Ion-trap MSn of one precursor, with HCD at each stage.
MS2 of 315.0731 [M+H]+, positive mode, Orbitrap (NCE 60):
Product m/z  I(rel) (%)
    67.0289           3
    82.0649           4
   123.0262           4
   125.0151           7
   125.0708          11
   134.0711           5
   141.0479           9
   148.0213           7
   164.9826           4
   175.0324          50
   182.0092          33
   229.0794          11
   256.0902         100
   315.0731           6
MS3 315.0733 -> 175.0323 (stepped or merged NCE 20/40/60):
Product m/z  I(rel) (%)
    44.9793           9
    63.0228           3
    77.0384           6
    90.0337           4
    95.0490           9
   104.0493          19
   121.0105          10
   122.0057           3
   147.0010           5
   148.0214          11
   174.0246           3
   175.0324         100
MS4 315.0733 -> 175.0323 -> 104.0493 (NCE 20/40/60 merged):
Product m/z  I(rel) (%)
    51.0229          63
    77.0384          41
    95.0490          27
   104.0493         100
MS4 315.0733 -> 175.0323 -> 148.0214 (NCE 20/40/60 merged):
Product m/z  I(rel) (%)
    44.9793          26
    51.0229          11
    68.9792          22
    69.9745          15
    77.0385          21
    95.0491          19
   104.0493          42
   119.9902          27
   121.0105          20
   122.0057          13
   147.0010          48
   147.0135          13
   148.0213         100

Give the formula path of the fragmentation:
C15H15N4S2+ -(C6H8N2S)-> C9H7N2S+ -(CHN)-> C8H6NS+
Q: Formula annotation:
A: C15H14N4S2
Q: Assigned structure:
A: Cc1cc(C)nc(Sc2ncnc3sc4c(c23)CCC4)n1
